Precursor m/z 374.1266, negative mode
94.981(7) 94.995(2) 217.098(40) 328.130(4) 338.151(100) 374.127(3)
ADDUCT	[M+Cl]-
NEUTRAL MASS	339.1583
FORMULA	C19H21N3O3
FRAGMENTS	338.151 C19H20N3O3-; 217.098 C12H13N2O2-
NEUTRAL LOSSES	ClH (hydrogen chloride) to 338.151
SMILES	C1(NC(=O)C(Cc2cccnc2)NC(=O)c2ccccc2)CCOC1
INSTRUMENT	Orbitrap ID-X
COLLISION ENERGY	NCE 20%
